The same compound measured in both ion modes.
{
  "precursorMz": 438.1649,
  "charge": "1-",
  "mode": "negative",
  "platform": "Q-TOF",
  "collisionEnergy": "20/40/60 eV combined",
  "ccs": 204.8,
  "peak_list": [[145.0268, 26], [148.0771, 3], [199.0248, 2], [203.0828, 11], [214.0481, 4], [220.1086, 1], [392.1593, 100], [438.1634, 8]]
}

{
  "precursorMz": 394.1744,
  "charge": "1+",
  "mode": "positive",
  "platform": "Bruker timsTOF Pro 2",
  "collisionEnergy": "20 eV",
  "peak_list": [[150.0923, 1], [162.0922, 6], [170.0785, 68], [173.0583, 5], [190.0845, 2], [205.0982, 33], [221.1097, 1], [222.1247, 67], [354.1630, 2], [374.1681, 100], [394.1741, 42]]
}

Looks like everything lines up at 393.1667 from 438.1649 as [M+HCOO]-, 393.1671 from 394.1744 as [M+H]+ neutral.
formula: C20H22F3N3O2
fragments: from the [M+H]+ precursor, 374.1681 C20H22F2N3O2+, 222.1247 C11H16N3O2+, 205.0982 C11H13N2O2+, 173.0583 C9H8F3+
smiles: CC(NC(=O)NCc1ccc(C(=O)N(C)C)cc1)c1ccc(C(F)(F)F)cc1
